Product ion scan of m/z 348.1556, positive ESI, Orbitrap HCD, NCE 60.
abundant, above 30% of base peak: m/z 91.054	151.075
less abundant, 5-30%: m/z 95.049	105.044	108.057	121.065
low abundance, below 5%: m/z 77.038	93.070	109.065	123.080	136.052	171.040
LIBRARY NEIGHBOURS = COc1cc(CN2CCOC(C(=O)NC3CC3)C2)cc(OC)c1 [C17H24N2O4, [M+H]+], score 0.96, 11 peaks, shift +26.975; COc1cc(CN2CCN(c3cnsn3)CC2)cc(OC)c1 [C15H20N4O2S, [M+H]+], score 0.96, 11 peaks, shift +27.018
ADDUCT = [M+H]+
NEUTRAL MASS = 347.1481
FORMULA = C17H21N3O5
PRECURSOR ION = C17H22N3O5+
DIAGNOSTIC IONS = 91.054 = benzyl/tropylium, 77.038 = phenyl
SMILES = CCOC(=O)c1cc(C(=O)NCc2cc(OC)cc(OC)c2)nn1C
NAME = ethyl 3-{[(3,5-dimethoxybenzyl)amino]carbonyl}-1-methyl-1H-pyrazole-5-carboxylate
